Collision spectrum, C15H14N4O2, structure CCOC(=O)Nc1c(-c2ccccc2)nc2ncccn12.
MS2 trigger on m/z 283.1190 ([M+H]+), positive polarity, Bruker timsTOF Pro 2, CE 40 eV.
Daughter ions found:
strong (>30%): 182.0719 184.0875 237.0778 [C13H9N4O+]
medium (5-30%): 79.0299 106.0403 209.0831 [C12H9N4+] 211.0985 [C12H11N4+]
weak (<5%): 106.0656 194.0722 [C12H8N3+] 255.0884 [C13H11N4O2+]
CCS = 163.7
